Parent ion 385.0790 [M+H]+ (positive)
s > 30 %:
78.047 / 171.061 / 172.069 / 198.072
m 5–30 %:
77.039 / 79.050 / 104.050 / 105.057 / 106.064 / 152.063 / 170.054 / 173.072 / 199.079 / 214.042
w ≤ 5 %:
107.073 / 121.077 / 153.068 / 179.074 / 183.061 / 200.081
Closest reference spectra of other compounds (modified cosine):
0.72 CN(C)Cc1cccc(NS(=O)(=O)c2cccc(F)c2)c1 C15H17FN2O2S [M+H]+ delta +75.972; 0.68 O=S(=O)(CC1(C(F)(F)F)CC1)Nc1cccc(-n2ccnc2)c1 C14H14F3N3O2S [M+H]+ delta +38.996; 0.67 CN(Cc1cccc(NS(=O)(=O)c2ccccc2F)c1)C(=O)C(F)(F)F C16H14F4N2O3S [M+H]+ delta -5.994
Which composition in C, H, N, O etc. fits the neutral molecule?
C17H18ClFN2O3S
Q: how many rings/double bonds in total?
9
Propose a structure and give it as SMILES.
CCN(Cc1cccc(NS(=O)(=O)c2cccc(Cl)c2F)c1)C(C)=O
Instrument:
Bruker timsTOF Pro 2
Collision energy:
60 eV
Collision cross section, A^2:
179.4
